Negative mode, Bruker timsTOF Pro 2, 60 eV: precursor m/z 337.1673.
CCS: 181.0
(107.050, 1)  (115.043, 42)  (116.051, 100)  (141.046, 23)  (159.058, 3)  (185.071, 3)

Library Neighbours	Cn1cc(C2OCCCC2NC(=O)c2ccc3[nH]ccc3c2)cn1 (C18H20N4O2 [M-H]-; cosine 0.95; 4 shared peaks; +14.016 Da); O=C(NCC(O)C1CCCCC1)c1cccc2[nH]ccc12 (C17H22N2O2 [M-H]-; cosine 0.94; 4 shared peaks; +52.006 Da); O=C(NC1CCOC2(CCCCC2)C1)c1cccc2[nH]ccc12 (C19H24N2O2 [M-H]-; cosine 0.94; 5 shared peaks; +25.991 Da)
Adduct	[M-H]-
Candidate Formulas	C19H22N4O2 (+0.9 ppm), C7H19F5N10 (+9.3 ppm), C16H32ClO3P (-9.4 ppm); 39 CHNOPSFCl formulas within 10 ppm
Formula	C19H22N4O2
Fragments	159.058 C9H7N2O-; 141.046 C9H5N2-; 116.051 C8H6N-; 115.043 C8H5N-
Rdbe	11
Smiles	N(C(=O)c1cccc2[nH]ccc12)C1CCCOC1c1cnn(CC)c1
